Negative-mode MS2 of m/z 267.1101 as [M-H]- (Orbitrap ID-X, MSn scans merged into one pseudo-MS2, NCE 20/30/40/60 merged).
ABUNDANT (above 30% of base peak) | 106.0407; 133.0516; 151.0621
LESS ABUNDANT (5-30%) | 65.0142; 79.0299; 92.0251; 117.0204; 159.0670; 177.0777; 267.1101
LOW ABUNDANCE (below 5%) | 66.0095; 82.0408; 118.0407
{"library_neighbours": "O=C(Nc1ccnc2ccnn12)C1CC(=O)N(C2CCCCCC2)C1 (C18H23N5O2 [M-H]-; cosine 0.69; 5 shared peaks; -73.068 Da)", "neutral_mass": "268.1172", "formula": "C11H16N4O4", "fragments": "151.0621 C6H7N4O-; 133.0516 C6H5N4-; 106.0407 C5H4N3-", "smiles": "OCC1OC(n2cnc3c2NC=NCC3O)CC1O", "name": "pentostatin"}
